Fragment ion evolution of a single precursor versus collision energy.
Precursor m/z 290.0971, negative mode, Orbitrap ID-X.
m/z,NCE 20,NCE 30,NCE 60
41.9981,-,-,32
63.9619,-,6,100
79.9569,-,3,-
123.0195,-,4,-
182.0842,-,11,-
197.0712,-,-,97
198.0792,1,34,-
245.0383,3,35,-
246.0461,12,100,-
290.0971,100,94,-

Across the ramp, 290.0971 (C14H16N3O2S-) is the base peak at the low end and 63.9619 (O2S-) at the high end.
1. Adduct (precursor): [M-H]-
2. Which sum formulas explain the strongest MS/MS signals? 246.0461 C12H10N2O2S-, 245.0383 C12H9N2O2S-, 182.0842 C12H10N2-, 63.9619 O2S-
3. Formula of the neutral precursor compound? C14H17N3O2S
4. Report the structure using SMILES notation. CN(C)S(=O)(=O)c1ccc(NCc2ccccc2)nc1
5. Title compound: 6-(benzylamino)-N,N-dimethylpyridine-3-sulfonamide
